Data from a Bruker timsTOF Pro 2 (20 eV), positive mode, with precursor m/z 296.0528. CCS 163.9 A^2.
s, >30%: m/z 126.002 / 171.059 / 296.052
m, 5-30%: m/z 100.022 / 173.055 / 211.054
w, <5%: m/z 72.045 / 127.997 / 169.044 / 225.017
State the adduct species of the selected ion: [M+H]+
Candidate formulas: C9H14NO8P (-0.6 ppm), C6H12F3N3O5S (+1.9 ppm), C12H13N3O2S2 (+2.1 ppm), C11H15ClFNO3S (+3.4 ppm), C10H15FNO4PS (+4.0 ppm); 57 CHNOPSFCl formulas within 10 ppm
What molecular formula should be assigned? C12H13N3O2S2
Q: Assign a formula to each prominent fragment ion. 211.054 C9H11N2O2S+, 171.059 C7H11N2OS+, 126.002 C5H4NOS+, 100.022 C4H6NS+
Structure, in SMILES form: O=C(Cc1cncs1)N1CCOC(c2nccs2)C1
